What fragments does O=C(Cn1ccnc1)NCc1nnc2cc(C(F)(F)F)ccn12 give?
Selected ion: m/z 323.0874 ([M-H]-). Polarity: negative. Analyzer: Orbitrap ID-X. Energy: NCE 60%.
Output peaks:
186.027 100
159.017 37
134.022 28
67.030 22
41.998 20
